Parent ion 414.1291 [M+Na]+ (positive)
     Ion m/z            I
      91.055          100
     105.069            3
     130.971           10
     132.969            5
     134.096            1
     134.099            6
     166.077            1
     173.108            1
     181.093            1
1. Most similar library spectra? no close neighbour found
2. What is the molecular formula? C21H20F3NO3
3. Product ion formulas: 130.971 C5NaO3+, 91.055 C7H7+
4. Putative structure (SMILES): O=C(O)C1CN(C(=O)c2ccccc2CCC(F)(F)F)CC1c1ccccc1
5. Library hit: rac-(3R,4S)-4-phenyl-1-[2-(3,3,3-trifluoropropyl)benzoyl]pyrrolidine-3-carboxylic acid
6. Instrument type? Bruker timsTOF Pro 2
7. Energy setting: 60 eV
8. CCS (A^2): 192.2
